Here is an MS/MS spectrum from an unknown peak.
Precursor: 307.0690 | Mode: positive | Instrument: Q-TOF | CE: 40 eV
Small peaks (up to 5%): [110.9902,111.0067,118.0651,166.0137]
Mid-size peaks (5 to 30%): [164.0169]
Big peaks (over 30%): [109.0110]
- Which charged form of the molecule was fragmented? [M+H]+
- Elemental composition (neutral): C13H14N4OS2
- Structure, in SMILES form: CCc1nnc(SCc2ncc(-c3cccs3)o2)n1C
- Any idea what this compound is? 3-ethyl-4-methyl-5-({[5-(thiophen-2-yl)-1,3-oxazol-2-yl]methyl}sulfanyl)-4H-1,2,4-triazole
